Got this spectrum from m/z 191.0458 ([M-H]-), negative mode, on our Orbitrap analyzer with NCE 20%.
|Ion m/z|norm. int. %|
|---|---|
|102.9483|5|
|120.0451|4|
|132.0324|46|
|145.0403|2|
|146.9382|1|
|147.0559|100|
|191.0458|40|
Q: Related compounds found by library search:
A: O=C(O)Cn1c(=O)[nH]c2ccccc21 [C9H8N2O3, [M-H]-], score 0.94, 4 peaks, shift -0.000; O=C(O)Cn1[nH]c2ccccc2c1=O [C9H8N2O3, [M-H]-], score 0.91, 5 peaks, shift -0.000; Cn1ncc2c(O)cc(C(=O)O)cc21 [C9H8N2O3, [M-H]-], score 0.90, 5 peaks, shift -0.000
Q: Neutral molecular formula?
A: C9H8N2O3
Q: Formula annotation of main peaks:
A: 147.0559 C8H7N2O-; 132.0324 C7H4N2O-
Q: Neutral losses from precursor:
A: CO2 (carbon dioxide) to 147.0559
Q: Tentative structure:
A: Cn1ncc2cc(C(=O)O)cc(O)c21
Q: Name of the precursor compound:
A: 7-hydroxy-1-methyl-1H-indazole-5-carboxylic acid
